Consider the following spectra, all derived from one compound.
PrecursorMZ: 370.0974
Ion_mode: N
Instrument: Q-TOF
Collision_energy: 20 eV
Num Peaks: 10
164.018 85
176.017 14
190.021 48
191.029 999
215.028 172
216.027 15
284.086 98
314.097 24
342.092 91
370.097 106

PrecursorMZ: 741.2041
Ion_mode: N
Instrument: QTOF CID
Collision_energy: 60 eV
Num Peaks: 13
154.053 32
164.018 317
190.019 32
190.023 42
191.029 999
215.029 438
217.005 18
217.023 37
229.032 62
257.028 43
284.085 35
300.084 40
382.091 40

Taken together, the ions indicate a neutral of 371.1047 from 370.0974 as [M-H]-; 371.1057 from 741.2041 as [2M-H]-.
Q: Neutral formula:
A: C17H17N5O3S
Q: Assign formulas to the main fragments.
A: from the [M-H]- precursor, 191.029 C9H7N2OS-, 190.021 C7H4N5S-
Q: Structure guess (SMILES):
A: CC1(Cn2cc(C(=O)Nc3nc(-c4cccc(O)c4)cs3)nn2)COC1
